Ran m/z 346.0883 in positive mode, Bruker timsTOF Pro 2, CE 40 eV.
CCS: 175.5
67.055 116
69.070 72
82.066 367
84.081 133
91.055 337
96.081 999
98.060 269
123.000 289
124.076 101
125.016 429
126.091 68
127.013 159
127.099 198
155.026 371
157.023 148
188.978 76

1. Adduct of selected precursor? [M+H]+
2. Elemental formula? C15H20ClNO4S
3. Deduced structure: COCc1cc(Cl)cc(S(=O)(=O)N2CCOC3(CCC3)C2)c1
